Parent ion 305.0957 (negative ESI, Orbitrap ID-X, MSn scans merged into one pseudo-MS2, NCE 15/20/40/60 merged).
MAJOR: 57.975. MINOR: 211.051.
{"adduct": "[M-H]-", "neutral_mass": "306.1038", "candidate_formulas": "C11H22F3O2PS (-0.1 ppm), C12H16F2N2O5 (+0.8 ppm), C15H18N2O3S (-2.7 ppm), C15H15F5O (-4.3 ppm), C8H18N8OS2 (-5.0 ppm); 27 CHNOPSFCl formulas within 5 ppm", "formula": "C15H18N2O3S", "fragments": "57.975 CNS-", "rdbe": "8", "smiles": "CC(C)OC(=O)C1C2NC(=S)NC1(C)Oc1ccccc12"}
